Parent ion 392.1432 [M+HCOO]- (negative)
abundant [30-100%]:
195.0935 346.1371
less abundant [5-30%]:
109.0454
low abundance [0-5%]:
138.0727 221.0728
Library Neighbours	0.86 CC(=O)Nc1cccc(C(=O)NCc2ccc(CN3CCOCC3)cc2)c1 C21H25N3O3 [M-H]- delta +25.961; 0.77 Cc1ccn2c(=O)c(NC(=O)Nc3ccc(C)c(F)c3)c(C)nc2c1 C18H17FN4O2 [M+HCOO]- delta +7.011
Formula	C18H19F2N3O2
Groups	amide, urea, benzene ring, aryl fluoride
Smiles	Cc1cc(CNC(=O)CNC(=O)NCc2ccc(F)cc2)ccc1F
Instrument	Bruker timsTOF Pro 2
Collision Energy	20/40/60 eV combined
Ccs	189.7
